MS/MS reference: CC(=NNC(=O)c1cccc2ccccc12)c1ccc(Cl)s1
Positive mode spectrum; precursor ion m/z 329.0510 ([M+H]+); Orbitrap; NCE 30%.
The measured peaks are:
42.0337	2
155.0488	39
157.9823	100
170.0599	4
200.9884	5
211.0866	2
329.0517	5
